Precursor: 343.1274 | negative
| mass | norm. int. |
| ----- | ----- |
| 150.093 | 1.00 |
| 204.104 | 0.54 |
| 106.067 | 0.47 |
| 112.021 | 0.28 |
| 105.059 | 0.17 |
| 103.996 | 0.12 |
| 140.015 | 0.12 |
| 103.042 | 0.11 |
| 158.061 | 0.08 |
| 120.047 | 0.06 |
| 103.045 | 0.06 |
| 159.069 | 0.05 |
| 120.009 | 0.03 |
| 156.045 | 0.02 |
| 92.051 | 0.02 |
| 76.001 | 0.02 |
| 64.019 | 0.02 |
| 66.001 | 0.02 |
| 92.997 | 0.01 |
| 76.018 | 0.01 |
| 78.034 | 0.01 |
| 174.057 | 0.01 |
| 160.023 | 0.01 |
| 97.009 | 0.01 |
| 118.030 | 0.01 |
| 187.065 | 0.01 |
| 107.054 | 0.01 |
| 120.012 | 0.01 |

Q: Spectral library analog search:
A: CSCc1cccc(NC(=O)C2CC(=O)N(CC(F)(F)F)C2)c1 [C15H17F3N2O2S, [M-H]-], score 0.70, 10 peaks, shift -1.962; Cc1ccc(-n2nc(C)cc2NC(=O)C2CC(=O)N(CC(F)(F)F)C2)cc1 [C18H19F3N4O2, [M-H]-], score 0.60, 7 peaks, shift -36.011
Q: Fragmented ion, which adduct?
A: [M-H]-
Q: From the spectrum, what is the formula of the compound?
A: C16H19F3N2O3
Q: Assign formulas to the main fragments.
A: 150.093 C9H12NO-; 112.021 C5H3FNO-; 103.996 C3F2NO-
Q: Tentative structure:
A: CCOCc1cccc(NC(=O)C2CC(=O)N(CC(F)(F)F)C2)c1
Q: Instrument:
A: Bruker timsTOF Pro 2
Q: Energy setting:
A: 60 eV
Q: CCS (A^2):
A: 184.4
